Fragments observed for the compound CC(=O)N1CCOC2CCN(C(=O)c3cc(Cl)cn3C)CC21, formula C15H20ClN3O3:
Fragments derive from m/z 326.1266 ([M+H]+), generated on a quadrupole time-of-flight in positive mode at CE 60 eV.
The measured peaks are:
high (above 30% of base peak): [86.9997, 114.0114, 142.0056]
mid (5-30%): [72.9840, 78.0344, 79.0411, 112.0759]
low (below 5%): [82.0654, 100.9794, 167.1188, 169.0968]
CCS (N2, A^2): 171.5
